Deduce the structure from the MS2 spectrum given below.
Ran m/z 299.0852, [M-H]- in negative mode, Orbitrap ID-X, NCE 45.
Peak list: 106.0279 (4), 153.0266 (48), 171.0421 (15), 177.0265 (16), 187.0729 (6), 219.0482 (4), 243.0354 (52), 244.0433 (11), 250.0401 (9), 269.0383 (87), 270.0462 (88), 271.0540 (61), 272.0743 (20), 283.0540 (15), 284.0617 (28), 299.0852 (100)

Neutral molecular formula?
C14H10F2N6
Predicted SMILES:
CCn1cnc2c(Nc3cc(F)cc(F)c3)nc(C#N)nc21
Substance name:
Cruzain-IN-1
